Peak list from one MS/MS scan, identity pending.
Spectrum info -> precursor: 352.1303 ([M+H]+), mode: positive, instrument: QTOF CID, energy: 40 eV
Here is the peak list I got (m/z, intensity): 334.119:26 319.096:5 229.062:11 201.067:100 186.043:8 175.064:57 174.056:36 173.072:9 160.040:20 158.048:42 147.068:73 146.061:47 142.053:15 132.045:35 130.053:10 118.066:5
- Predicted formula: C19H17N3O4
- Proposed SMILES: COc1ccc(-n2ccc(=O)c(C(=O)Nc3ccccc3OC)n2)cc1
